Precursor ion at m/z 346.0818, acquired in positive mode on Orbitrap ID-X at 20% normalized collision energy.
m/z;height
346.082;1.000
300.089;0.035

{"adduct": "[M+H]+", "candidate_formulas": "C19H11N3O4 (-1.3 ppm), C11H16Cl2F3N5 (+3.0 ppm), C12H17ClN5O3P (-3.6 ppm), C10H20ClN3O6S (-4.7 ppm); 48 CHNOPSFCl formulas within 5 ppm", "formula": "C19H11N3O4", "precursor_ion": "C19H12N3O4+", "neutral_losses": "NO2 (a nitro radical) to 300.089", "groups": "nitro; benzene ring; pyridine", "smiles": "O=[N+]([O-])c1ccc2c(c1)nc(-c1ccccc1)c1cc([N+](=O)[O-])ccc12", "name": "3,8-Dinitro-6-phenylphenanthridine"}
